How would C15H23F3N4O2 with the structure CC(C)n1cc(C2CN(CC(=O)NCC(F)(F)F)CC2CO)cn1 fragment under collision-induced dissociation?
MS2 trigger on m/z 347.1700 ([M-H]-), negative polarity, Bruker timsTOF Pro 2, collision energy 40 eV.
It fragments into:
m=68.9955 i=24;
m=68.9983 i=9;
m=95.0250 i=100;
m=150.0898 i=15;
m=155.0465 i=16;
m=201.1060 i=10;
m=327.1637 i=9;
m=347.1717 i=8
